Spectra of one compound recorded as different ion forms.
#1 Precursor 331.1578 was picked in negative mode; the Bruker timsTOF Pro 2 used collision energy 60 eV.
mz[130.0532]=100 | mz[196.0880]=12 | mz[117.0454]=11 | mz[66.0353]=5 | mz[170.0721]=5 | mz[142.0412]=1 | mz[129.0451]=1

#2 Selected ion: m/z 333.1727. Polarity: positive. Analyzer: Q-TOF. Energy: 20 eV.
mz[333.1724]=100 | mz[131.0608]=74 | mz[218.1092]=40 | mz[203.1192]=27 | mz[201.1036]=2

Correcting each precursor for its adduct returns 332.1651 from 331.1578 as [M-H]-, 332.1654 from 333.1727 as [M+H]+.
Provide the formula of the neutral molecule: C17H21FN4O2
Assigned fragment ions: from the [M+H]+ precursor, 218.1092 C12H13FN3+; 203.1192 C9H16FN2O2+; 131.0608 C8H7N2+
Structure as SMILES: O=C(C1CC(F)CN1Cc1ccc2cn[nH]c2c1)N1CCOCC1
